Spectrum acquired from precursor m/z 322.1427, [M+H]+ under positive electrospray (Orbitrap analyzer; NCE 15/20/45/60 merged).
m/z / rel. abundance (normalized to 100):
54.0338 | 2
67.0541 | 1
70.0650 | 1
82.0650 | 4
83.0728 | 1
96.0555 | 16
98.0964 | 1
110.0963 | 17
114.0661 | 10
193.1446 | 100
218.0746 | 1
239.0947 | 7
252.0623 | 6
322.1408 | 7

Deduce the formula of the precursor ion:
C15H21ClN5O+
Precursor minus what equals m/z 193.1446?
C5H4ClNO
Formula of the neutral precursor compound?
C15H20ClN5O
RDBE:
8
Candidate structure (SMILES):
Cn1ncnc1CN1CCC(COc2ccncc2Cl)CC1
